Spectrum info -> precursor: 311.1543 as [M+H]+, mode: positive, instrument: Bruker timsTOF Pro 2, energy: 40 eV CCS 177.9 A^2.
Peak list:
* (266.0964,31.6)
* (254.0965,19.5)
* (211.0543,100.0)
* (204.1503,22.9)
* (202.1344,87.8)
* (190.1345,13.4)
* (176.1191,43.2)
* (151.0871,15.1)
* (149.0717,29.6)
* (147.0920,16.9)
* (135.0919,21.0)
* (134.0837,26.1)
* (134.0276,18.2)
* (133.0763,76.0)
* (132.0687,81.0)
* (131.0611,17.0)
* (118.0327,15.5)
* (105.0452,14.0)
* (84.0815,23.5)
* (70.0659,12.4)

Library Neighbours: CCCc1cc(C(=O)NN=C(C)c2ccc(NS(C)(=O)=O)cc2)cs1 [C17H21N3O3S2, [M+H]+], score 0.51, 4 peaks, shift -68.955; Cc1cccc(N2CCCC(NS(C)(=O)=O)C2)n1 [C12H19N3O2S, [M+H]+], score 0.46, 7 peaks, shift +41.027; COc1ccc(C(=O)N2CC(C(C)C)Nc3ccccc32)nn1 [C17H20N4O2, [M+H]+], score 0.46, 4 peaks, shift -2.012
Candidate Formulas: C14H19F5N2 (+0.6 ppm), C14H22N4O2S (+2.2 ppm), C19H19FN2O (-3.6 ppm), C9H23ClN8S (+4.9 ppm), C17H24FO2P (-8.9 ppm); 29 CHNOPSFCl formulas within 10 ppm
Formula: C14H22N4O2S
Fragments: 266.0964 C12H16N3O2S+, 211.0543 C9H11N2O2S+, 176.1191 C10H14N3+, 133.0763 C8H9N2+, 132.0687 C8H8N2+
Neutral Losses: C2H7N (dimethylamine or ethylamine) to 266.0964
Groups: tertiary amine, sulfonamide, pyridine, pyrrolidine
Smiles: n1ccc(S(=O)(=O)N2CCCC2)cc1N1CC(N(C)C)C1
Name: N,N-dimethyl-1-[4-(pyrrolidine-1-sulfonyl)pyridin-2-yl]azetidin-3-amine
